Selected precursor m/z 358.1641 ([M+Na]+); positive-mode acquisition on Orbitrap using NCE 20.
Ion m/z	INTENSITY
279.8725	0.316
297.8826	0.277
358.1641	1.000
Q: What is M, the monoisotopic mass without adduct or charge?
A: 335.1746
Q: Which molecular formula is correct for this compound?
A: C19H21N5O
